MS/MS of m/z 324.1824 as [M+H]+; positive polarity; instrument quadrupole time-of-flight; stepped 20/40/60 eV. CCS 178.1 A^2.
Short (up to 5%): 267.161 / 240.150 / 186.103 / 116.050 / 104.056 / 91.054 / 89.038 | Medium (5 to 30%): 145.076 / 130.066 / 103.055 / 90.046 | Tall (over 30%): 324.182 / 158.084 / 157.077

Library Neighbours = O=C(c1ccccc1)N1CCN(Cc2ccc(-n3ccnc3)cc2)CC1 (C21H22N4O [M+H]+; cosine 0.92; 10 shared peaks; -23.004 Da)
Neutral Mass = 323.1746
Formula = C18H21N5O
Fragments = 158.084 C10H10N2+, 157.077 C10H9N2+, 145.076 C9H9N2+, 130.066 C9H8N+, 90.046 C7H6+
Smiles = Cc1noc(C2CCCN(Cc3ccc(-n4ccnc4)cc3)C2)n1
